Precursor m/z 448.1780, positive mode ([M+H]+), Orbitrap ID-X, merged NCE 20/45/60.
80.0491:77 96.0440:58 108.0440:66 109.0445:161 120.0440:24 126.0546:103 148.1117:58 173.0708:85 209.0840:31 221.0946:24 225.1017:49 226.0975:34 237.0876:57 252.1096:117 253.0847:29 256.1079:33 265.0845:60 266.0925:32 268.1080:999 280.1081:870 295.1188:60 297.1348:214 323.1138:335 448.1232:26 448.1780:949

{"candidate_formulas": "C24H22FN5O3 (+0.1 ppm), C15H31ClFN5O5S (-2.5 ppm), C11H27ClF5N9S (-2.6 ppm), C27H29NOS2 (+3.7 ppm); 91 CHNOPSFCl formulas within 5 ppm", "formula": "C24H22FN5O3", "rdbe": "16", "smiles": "COc1ccc(-c2cc3nc4c(c(=O)n3[nH]2)CN(C(=O)NCc2cccc(F)c2)CC4)cc1"}
